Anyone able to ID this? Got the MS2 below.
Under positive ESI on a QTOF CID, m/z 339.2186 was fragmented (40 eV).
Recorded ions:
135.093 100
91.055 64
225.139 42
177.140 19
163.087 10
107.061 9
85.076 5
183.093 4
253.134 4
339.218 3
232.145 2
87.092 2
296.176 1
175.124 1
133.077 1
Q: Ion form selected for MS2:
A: [M+H]+
Q: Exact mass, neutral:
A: 338.2107
Q: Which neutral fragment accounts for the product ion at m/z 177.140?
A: C9H10N2O
Q: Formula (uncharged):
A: C20H26N4O
Q: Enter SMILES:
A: O=C(Cc1cnn2c1CCCC2)N1CCN(Cc2ccccc2)CC1
